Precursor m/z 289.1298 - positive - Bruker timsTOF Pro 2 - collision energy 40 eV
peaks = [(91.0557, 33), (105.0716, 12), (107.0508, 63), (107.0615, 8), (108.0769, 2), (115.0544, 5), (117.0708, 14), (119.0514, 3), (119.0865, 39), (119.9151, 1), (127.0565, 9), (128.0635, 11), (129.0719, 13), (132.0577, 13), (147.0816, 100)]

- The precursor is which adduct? [M+H]+
- What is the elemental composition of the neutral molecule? C14H16N4O3
- Structural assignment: c1(=O)nc(C(=O)N(C)Cc2ccc(OCC=C)cc2)[nH][nH]1
